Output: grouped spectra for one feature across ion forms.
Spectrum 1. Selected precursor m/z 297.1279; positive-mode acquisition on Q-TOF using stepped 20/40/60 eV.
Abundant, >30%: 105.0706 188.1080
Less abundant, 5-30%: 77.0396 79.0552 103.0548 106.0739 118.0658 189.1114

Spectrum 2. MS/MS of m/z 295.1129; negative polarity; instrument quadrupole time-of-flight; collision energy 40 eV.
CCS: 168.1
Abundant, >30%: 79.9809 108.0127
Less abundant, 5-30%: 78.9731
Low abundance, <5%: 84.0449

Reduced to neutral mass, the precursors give 296.1206 from 297.1279 as [M+H]+, 296.1202 from 295.1129 as [M-H]-.
Formula	C14H20N2O3S
Fragments	from the [M-H]- precursor, 108.0127 C2H6NO2S-; 79.9809 H2NO2S-; 78.9731 HNO2S-
Name	N-({2-[(2-oxopyrrolidin-1-yl)methyl]phenyl}methyl)ethane-1-sulfonamide
Smiles	CCS(=O)(=O)NCc1ccccc1CN1CCCC1=O
